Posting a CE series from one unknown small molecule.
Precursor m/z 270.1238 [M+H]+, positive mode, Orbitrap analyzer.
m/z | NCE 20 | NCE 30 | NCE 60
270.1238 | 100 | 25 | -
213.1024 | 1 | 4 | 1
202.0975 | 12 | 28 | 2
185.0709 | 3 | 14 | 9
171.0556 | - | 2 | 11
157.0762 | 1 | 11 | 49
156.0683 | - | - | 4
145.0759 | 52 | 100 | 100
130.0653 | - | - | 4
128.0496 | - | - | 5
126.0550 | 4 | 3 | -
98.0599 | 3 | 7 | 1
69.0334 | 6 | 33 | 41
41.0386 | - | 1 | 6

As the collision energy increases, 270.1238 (C15H16N3O2+) gives way to 145.0759 (C9H9N2+) as the dominant ion.
{"formula": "C15H15N3O2", "smiles": "c1(NC(=O)CNC(=O)C2CC2)cccc2ncccc12"}
